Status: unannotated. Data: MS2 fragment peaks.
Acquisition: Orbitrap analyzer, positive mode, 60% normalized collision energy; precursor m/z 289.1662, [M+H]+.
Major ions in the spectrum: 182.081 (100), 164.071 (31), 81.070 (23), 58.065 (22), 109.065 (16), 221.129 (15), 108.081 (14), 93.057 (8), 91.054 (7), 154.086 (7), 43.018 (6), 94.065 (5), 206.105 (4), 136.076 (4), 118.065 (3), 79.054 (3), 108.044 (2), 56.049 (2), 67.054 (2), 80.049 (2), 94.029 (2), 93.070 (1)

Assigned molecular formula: C15H20N4O2
2D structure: CCc1[nH]c(=O)c(C(=O)N(C)CCn2cccn2)cc1C
